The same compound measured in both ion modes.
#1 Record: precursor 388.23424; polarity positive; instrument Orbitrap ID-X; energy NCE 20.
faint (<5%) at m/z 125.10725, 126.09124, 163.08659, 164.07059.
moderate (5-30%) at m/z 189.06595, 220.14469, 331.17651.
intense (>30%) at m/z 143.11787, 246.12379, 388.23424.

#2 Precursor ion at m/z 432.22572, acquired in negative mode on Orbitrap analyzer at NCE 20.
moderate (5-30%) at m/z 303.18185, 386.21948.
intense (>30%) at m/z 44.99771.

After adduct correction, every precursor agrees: 387.2270 from 388.23424 as [M+H]+; 387.2275 from 432.22572 as [M+HCOO]-.
Determine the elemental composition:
C20H29N5O3
Which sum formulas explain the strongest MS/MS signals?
from the [M+H]+ precursor, 331.17651 C17H23N4O3+, 246.12379 C13H16N3O2+, 220.14469 C12H18N3O+, 189.06595 C10H9N2O2+, 143.11787 C7H15N2O+
Putative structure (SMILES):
Cn1cncc1C1C(C(=O)N2CCCC(CC(N)=O)C2)CCC(=O)N1C1CC1
